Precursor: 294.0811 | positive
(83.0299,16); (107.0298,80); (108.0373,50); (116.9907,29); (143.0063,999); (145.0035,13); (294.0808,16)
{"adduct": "[M+H]+", "formula": "C14H13ClFN3O", "precursor_ion": "C14H14ClFN3O+", "fragments": "143.0063 C7H5ClF+, 108.0373 C7H5F+, 107.0298 C7H4F+", "smiles": "Cc1cnc(C(=O)N(C)Cc2c(F)cccc2Cl)cn1", "instrument": "Bruker timsTOF Pro 2", "collision_energy": "20/40/60 eV combined", "ccs": "160.1"}
